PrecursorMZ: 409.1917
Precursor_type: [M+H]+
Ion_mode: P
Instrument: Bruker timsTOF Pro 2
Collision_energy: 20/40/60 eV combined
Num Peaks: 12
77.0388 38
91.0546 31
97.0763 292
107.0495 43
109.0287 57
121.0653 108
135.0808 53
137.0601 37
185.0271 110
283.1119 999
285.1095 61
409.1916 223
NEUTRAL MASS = 408.1831
PRECURSOR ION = C19H29N4O4S+
FRAGMENTS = 283.1119 C13H19N2O3S+; 185.0271 C8H9O3S+; 121.0653 C8H9O+; 107.0495 C7H7O+; 97.0763 C5H9N2+; 91.0546 C7H7+; 77.0388 C6H5+
DIAGNOSTIC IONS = 77.0388 = phenyl
FORMULA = C19H28N4O4S
RDBE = 8
GROUPS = tertiary amine, sulfonamide, benzene ring, piperazine
SMILES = CCOc1ccc(S(=O)(=O)N2CCN(Cc3noc(C(C)(C)C)n3)CC2)cc1
